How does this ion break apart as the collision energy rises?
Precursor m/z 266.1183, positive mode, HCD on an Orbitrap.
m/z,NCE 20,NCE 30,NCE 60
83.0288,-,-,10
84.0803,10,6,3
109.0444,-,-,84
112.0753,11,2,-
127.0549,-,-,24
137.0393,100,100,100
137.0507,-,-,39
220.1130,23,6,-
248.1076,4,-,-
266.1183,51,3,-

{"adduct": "[M+H]+", "fragments": "220.1130 C13H15FNO+, 137.0393 C8H6FO+, 112.0753 C6H10NO+, 109.0444 C7H6F+, 84.0803 C5H10N+", "formula": "C14H16FNO3", "smiles": "Cc1ccc(C(=O)N2CCC(C)(C(=O)O)C2)cc1F"}
